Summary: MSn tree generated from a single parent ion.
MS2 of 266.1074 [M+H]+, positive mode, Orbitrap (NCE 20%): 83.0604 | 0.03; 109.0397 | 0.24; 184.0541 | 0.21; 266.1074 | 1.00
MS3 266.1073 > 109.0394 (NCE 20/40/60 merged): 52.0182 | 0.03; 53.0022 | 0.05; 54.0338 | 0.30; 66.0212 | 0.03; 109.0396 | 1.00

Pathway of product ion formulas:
C11H16N5OS+ -(C6H11N3S)-> C5H5N2O+
1. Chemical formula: C11H15N5OS
2. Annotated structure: CC(C)Cc1nnc(NC(=O)c2ccnn2C)s1
